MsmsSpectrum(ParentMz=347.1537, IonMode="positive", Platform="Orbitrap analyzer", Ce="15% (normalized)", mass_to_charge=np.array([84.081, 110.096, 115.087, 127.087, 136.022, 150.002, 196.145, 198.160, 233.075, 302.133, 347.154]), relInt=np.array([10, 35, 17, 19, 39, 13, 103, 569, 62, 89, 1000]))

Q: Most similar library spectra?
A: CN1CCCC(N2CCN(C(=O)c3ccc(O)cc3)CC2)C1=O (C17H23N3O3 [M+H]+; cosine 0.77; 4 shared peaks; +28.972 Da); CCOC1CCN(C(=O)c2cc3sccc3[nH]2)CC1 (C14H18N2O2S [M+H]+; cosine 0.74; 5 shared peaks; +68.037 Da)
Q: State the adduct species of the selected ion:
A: [M+H]+
Q: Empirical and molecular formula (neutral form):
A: C17H22N4O2S
Q: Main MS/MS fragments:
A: 302.133 C16H20N3OS+, 233.075 C12H13N2OS+, 198.160 C10H20N3O+, 196.145 C10H18N3O+, 110.096 C7H12N+
Q: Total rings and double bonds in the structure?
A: 9
Q: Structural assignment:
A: C(N)(=O)C1CCCN1C1CCN(C(=O)c2cc3ccsc3[nH]2)CC1
